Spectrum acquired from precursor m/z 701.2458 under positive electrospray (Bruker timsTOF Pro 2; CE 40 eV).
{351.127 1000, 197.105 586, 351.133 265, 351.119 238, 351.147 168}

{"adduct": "[2M+H]+", "formula": "C16H16F2N4O3", "smiles": "Nc1nnc(C23COCC2CN(C(=O)Cc2c(F)cccc2F)C3)o1"}
